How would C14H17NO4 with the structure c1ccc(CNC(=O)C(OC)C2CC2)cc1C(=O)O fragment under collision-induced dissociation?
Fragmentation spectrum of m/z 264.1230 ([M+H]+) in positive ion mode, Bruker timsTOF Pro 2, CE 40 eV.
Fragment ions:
{"msms": [[135.045, 100, "C8H7O2+"], [107.049, 14, "C7H7O+"], [91.055, 10, "C7H7+"], [89.038, 10, "C7H5+"], [79.054, 3, "C6H7+"], [150.056, 3, "C8H8NO2+"], [77.037, 2], [129.070, 2], [134.063, 2]]}
Ion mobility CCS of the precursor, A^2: 161.2
